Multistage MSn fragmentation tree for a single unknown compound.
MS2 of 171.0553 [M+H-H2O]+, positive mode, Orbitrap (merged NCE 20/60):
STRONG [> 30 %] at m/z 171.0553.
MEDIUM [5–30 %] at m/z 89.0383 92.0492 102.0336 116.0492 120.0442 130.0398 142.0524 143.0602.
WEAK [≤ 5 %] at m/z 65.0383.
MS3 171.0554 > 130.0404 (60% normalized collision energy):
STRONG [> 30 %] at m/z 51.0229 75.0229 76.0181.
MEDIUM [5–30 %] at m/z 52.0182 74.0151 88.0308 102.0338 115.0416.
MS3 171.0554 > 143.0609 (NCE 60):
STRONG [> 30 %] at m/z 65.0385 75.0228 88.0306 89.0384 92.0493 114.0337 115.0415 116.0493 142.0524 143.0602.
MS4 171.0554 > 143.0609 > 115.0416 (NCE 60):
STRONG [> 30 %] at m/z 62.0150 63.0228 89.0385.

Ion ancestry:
C10H7N2O+ -(CHN2)-> C9H6O+
C10H7N2O+ -(CO)-> C9H7N2+ -(CH2N)-> C8H5N+
Q: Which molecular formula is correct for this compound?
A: C10H8N2O2
Q: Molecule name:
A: 2-(1H-imidazol-2-yl)benzoic acid
Q: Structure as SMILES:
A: O=C(O)c1ccccc1-c1ncc[nH]1
